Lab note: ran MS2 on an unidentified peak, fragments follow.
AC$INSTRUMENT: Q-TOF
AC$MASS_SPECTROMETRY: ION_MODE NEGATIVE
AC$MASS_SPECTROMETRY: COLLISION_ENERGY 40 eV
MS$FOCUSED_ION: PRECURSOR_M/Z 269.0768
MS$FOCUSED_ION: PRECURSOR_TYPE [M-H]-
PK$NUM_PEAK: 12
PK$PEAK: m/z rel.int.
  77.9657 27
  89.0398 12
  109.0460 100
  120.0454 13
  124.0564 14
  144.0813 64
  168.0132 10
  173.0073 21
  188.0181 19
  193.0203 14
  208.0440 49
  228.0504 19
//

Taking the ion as [M-H]-, the neutral mass is 269.0768 + 1.0073 = 270.0841 Da.
With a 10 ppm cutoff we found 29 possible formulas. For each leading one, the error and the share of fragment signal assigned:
C12H15FN2O2S +0.9 ppm, 96%
C9H16F2N2O3S -3.3 ppm, 89%
C7H16ClFN6S +4.1 ppm, 89%
C9H13F3N2O4 +4.9 ppm, 82%
C12H12F2N2O3 +9.2 ppm, 86%
With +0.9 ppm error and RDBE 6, C12H15FN2O2S fits the fragments better than the alternatives.
Fragment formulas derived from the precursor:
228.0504 C10H11FNO2S-, loss of C2H3N
208.0440 C10H10NO2S-, loss of C2H4FN
173.0073 C7H6FO2S-, loss of C5H8N2
168.0132 C7H6NO2S-, loss of C5H8FN
109.0460 C7H6F-, loss of C5H8N2O2S
89.0398 C7H5-, loss of C5H9FN2O2S
77.9657 NO2S-, loss of C12H14FN
The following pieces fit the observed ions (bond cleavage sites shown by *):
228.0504 *C(CC)NS(=O)(=O)c1c(C)cccc1F
208.0440 *c1cccc(C)c1S(=O)(=O)NC(*)CC
173.0073 *S(=O)(=O)c1c(C)cccc1F
168.0132 *NS(=O)(=O)c1c(*)cccc1C
The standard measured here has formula C12H15FN2O2S and structure CCC(CC#N)NS(=O)(=O)c1c(C)cccc1F.
